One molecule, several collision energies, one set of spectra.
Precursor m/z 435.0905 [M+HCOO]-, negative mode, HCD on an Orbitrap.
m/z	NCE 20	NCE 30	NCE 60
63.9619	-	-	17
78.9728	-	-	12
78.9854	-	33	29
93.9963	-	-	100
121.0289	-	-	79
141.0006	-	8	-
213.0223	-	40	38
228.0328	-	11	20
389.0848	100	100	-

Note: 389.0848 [C15H21N2O6S2-] is the top peak at low CE, replaced by 93.9963 [CH4NO2S-] once the energy is high.
From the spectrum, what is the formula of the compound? C15H22N2O6S2. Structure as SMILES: CCOC(=O)c1cccc(S(=O)(=O)N2CCCC(NS(C)(=O)=O)C2)c1.
